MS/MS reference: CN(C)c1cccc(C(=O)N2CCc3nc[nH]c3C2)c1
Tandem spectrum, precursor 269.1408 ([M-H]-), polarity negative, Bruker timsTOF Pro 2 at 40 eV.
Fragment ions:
93.046 (100), 163.087 (19), 235.099 (5)
CCS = 165.1
